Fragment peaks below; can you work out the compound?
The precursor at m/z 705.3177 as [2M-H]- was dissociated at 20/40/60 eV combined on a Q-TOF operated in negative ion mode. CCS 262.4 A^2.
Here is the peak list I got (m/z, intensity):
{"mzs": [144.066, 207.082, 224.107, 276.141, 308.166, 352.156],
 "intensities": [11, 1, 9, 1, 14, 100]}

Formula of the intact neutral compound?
C21H23NO4
Substructure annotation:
carboxylic acid; amide; methoxy; benzene ring; pyrrolidine
Which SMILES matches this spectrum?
COC1(C(=O)O)CCN(C(=O)CC(c2ccccc2)c2ccccc2)C1
